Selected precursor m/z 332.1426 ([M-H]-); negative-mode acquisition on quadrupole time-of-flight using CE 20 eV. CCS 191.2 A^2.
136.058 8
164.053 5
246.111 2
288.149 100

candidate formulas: C15H25FNO4P (-1.9 ppm), C17H20FN3O3 (+3.0 ppm), C15H22F3N3S (+3.7 ppm), C12H20F5N3O2 (+6.9 ppm); 48 CHNOPSFCl formulas within 10 ppm
formula: C17H20FN3O3
precursor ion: C17H19FN3O3-
fragments: 288.149 C16H19FN3O-; 164.053 C9H7FNO-; 136.058 C8H7FN-
neutral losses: CO2 (carbon dioxide) to 288.149
smiles: c1c(C(NC(=O)c2cn(C(C)C)nc2C)C(=O)O)ccc(F)c1C
